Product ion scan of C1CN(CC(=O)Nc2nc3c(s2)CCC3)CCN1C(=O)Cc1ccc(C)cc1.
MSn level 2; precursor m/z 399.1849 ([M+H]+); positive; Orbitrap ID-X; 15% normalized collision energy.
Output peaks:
Major, above 30% of base peak: 231.1494, 399.1851. Moderate, 5-30%: 99.0916, 267.1278.
